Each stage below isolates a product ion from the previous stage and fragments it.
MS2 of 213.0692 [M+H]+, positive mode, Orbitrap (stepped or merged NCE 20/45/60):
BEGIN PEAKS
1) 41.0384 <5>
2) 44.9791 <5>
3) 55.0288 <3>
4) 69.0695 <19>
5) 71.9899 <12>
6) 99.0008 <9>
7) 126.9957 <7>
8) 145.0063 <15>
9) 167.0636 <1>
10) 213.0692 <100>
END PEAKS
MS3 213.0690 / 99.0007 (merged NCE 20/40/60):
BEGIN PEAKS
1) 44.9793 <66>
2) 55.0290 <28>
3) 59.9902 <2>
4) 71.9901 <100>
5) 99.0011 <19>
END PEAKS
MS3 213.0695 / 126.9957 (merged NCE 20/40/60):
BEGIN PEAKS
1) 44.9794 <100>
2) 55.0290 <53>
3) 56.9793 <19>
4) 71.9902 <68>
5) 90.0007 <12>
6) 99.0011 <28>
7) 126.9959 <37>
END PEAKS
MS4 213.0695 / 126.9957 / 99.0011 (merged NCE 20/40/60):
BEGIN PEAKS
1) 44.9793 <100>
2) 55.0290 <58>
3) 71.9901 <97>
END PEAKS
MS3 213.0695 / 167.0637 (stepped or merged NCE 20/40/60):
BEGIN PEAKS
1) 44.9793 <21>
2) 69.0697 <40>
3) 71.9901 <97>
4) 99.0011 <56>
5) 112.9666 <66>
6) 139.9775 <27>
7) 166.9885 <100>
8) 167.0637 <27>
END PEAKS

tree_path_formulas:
C9H13N2O2S+, minus C6H10O2 gives C3H3N2S+
C9H13N2O2S+, minus C5H10O gives C4H3N2OS+, minus CO gives C3H3N2S+
C9H13N2O2S+, minus CH2O2 gives C8H11N2S+
Identify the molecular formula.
C9H12N2O2S
Structure, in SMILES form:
O=C(O)c1csc(NC2CCCC2)n1
